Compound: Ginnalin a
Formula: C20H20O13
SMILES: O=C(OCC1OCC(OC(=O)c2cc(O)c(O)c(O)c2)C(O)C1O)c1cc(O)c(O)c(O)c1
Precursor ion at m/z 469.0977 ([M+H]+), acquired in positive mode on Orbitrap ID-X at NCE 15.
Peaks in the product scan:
153.0184 : 1000 (C7H5O4+), 299.0768 : 218 (C13H15O8+), 469.0984 : 47 (C20H21O13+), 317.0872 : 38 (C13H17O9+), 129.0548 : 28 (C6H9O3+)
